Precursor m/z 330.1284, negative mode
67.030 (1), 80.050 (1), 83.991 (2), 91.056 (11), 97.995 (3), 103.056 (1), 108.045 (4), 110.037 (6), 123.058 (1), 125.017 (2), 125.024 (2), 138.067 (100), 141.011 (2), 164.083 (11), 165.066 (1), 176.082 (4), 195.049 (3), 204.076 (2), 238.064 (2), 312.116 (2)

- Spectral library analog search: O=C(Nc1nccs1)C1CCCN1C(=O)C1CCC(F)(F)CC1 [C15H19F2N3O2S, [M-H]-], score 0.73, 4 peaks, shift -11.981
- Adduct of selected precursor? [M-H]-
- Assigned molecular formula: C17H21N3O2S
- Inferred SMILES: c1csc(N2CCCC2C(=O)NCC(O)Cc2ccccc2)n1
- Which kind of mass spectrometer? Bruker timsTOF Pro 2
- Collision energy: 40 eV
- CCS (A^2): 179.3
